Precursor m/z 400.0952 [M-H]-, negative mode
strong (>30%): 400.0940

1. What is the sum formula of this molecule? C21H20ClNO5
2. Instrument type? Orbitrap ID-X
3. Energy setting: NCE 20%
